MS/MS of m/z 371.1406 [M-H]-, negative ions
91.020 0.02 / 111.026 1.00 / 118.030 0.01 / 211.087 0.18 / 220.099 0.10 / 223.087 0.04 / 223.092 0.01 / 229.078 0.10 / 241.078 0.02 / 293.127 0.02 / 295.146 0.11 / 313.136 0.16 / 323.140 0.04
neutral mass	372.1485
candidate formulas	C20H21FN2O4 (-1.8 ppm), C17H31Cl2FOS (+5.9 ppm), C14H23F3N2O6 (-7.9 ppm), C10H20ClF3N10 (-9.2 ppm); 98 CHNOPSFCl formulas within 10 ppm
formula	C20H21FN2O4
precursor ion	C20H20FN2O4-
smiles	c1ccc(OCC(=O)Nc2cccc(C(=O)N3CCC(O)CC3)c2)c(F)c1
instrument	Bruker timsTOF Pro 2
collision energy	40 eV
ccs	189.7
